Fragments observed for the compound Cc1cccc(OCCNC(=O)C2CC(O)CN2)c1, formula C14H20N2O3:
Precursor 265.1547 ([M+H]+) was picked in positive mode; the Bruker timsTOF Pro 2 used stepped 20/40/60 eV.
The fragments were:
strong (over 30%): 86.0606 | medium (5 to 30%): 68.0502; 152.1080; 265.1556
